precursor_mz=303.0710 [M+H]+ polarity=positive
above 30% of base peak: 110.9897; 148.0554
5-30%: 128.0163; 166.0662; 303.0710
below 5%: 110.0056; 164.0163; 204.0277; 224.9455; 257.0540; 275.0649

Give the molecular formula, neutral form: C14H11FN4OS. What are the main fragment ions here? 128.0163 C5H6NOS+, 110.9897 C5H3OS+. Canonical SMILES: O=C(NCc1cn(-c2ccc(F)cc2)nn1)c1cccs1. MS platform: Orbitrap ID-X. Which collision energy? 20% (normalized).
